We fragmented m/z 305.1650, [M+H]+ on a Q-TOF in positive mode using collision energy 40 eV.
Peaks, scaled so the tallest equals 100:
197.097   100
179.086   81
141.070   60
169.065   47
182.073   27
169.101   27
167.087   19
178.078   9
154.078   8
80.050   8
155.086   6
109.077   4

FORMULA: C20H20N2O
SMILES: c1ccc2c3c(ccc2c1)C(NCc1ccncc1)CCCO3
